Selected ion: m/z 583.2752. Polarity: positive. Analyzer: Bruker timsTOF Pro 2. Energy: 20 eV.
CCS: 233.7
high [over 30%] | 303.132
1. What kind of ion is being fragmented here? [2M+Na]+
2. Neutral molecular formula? C14H20N2O4
3. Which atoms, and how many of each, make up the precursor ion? C28H40N4NaO8+
4. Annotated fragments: 303.132 C14H20N2NaO4+
